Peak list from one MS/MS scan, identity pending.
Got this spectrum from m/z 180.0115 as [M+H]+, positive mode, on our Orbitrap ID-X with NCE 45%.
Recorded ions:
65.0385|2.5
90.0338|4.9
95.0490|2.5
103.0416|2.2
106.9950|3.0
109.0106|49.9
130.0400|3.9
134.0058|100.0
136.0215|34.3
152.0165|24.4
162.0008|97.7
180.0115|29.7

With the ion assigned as [M+H]+, the free molecule has mass 180.0115 - 1.0073 = 179.0042.
At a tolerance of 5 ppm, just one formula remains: C8H5NO2S, with +0.7 ppm error and an RDBE of 7.
Identify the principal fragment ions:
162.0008 C8H4NOS+, loss of water (H2O)
152.0165 C7H6NOS+, loss of carbon monoxide (CO)
136.0215 C7H6NS+, loss of carbon dioxide (CO2)
134.0058 C7H4NS+, loss of formic acid (or H2O + CO) (CH2O2)
Assign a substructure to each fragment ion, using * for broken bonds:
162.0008 *C(=O)c1cccc2cnsc12
136.0215 *c1cccc2cnsc12
134.0058 *c1cccc2cnsc12
The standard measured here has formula C8H5NO2S and structure O=C(O)c1cccc2cnsc12.
